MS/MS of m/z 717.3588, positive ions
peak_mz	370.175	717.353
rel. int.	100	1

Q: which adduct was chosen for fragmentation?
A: [2M+Na]+
Q: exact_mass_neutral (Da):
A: 347.1845
Q: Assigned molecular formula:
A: C18H25N3O4
Q: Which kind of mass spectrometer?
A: Bruker timsTOF Pro 2
Q: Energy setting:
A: 20 eV
Q: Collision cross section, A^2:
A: 270.7
